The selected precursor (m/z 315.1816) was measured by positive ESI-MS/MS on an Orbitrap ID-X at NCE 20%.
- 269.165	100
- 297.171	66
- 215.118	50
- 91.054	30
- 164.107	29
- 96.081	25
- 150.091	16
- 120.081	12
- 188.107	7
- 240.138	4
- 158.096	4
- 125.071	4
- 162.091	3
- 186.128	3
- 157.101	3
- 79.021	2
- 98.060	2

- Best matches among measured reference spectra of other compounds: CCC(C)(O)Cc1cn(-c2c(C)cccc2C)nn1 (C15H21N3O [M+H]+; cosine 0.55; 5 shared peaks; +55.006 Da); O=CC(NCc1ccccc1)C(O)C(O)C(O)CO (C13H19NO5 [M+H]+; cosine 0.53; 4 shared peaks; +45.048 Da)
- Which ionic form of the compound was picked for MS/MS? [M+H]+
- Formula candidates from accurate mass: C17H22N4O2 (+0.2 ppm), C10H22N10S (-2.0 ppm), C14H23FN4O3 (-3.5 ppm), C12H22F4N4O (+4.3 ppm); 14 CHNOPSFCl formulas within 5 ppm
- Molecular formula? C17H22N4O2
- What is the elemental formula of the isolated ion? C17H23N4O2+
- Elucidated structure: CC(C)(O)c1cn(CC2CC(=O)N(Cc3ccccc3)C2)nn1
